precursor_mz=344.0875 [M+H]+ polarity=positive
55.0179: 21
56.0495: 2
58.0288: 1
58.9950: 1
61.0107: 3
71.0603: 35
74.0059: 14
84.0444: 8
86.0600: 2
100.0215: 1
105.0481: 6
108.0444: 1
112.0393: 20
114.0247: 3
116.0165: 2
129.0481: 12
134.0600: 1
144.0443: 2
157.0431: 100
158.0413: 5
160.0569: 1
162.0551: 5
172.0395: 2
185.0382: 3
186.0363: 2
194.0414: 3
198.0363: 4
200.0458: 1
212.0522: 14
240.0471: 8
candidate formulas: C14H15F2N3O3S (0.0 ppm), C25H10FN (+1.4 ppm), C17H11F6N (+1.9 ppm), C9H18F5N3OS2 (-2.7 ppm); 44 CHNOPSFCl formulas within 5 ppm
formula: C14H15F2N3O3S
groups: amide, lactam, thioether, benzene ring
smiles: CN=C1SC(CC(=O)Nc2ccc(OC(F)F)cc2)C(=O)N1C
instrument: Orbitrap ID-X
collision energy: 60% (normalized)
